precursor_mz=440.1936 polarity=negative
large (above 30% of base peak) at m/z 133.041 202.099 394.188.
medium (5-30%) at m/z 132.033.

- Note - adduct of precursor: [M+HCOO]-
- What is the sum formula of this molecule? C21H25N5O3
- Main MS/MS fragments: 394.188 C21H24N5O3-; 202.099 C11H12N3O-; 133.041 C7H5N2O-
- What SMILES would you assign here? CC(C)Oc1ccc(CNC(=O)N2CCN(c3nc4ccccc4o3)CC2)cn1
- Which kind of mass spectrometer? Bruker timsTOF Pro 2
- Collision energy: stepped 20/40/60 eV
- CCS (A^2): 221.8
